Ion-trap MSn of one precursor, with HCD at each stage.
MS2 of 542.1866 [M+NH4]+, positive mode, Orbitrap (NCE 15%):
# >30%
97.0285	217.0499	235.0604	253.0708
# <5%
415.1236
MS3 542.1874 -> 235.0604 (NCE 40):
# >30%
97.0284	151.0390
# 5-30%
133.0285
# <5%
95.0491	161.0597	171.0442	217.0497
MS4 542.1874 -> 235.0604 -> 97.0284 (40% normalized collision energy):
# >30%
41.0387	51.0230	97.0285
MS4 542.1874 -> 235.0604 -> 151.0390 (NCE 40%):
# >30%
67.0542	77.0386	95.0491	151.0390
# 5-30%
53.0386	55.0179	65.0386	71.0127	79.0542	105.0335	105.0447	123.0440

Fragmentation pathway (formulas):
C24H32NO13+ -(C12H21NO8)-> C12H11O5+ -(C7H6O3)-> C5H5O2+
C24H32NO13+ -(C12H21NO8)-> C12H11O5+ -(C4H4O2)-> C8H7O3+
Neutral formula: C24H28O13
Class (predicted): Organooxygen compounds / Carbohydrates and carbohydrate conjugates
In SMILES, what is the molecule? O=C(OCC1(O)COC(OC2C(Oc3ccc(O)cc3)OC(CO)C(O)C2O)C1O)c1ccc(O)cc1
